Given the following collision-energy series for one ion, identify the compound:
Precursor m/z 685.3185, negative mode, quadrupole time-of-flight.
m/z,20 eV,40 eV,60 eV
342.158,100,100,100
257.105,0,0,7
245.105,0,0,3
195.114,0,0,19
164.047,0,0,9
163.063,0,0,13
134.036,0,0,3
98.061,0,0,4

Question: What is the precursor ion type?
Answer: [2M-H]-
Question: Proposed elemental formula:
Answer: C17H21N5O3
Question: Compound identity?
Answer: 1-cyclopropanecarbonyl-N-{[3-(furan-2-yl)-1H-1,2,4-triazol-5-yl]methyl}piperidine-3-carboxamide
Question: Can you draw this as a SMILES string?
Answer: O=C(NCc1nc(-c2ccco2)n[nH]1)C1CCCN(C(=O)C2CC2)C1
